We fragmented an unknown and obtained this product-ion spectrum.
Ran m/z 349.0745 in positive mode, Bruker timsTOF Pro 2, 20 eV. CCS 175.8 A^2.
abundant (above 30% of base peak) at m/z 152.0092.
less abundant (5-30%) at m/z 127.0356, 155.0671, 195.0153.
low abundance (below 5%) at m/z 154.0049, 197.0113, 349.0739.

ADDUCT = [M+H]+
NEUTRAL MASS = 348.0668
FORMULA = C13H12F4N4OS
SMILES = c1(C(F)F)nnc(NC(=O)NC(CC)c2cc(F)ccc2F)s1
NAME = 3-[5-(difluoromethyl)-1,3,4-thiadiazol-2-yl]-1-[1-(2,5-difluorophenyl)propyl]urea
